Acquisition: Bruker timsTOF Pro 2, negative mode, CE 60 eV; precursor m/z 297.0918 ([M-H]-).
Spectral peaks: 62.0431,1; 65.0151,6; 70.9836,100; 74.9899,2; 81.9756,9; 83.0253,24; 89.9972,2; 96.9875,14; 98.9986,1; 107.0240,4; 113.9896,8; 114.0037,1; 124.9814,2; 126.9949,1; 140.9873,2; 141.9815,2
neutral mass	298.0987
formula	C13H18N2O4S
groups	ester; amide; methoxy; thiazole
smiles	COC1CCCCC1OC(=O)c1csc(NC(C)=O)n1
